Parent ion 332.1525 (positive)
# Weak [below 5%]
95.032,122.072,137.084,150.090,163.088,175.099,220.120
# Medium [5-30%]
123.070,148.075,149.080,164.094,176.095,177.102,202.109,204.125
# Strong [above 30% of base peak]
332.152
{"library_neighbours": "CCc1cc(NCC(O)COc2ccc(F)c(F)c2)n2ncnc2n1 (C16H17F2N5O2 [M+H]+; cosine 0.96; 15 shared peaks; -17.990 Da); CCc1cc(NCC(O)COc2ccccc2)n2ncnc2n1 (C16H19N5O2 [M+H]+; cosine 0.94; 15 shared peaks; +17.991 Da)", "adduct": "[M+H]+", "neutral_mass": "331.1445", "formula": "C16H18FN5O2", "fragments": "202.109 C10H12N5+, 150.090 C9H12NO+, 148.075 C9H10NO+", "smiles": "CCc1cc(NCC(O)COc2cccc(F)c2)n2ncnc2n1", "name": "1-({5-ethyl-[1,2,4]triazolo[1,5-a]pyrimidin-7-yl}amino)-3-(3-fluorophenoxy)propan-2-ol", "instrument": "Bruker timsTOF Pro 2", "collision_energy": "20/40/60 eV combined", "ccs": "176.3"}
